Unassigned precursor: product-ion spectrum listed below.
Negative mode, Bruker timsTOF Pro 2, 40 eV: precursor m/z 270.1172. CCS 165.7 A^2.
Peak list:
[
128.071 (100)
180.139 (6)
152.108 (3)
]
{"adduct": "[M-H]-", "formula": "C13H21NO3S", "smiles": "O=C(O)C1CCCCN1C(=O)CC1CCSCC1"}
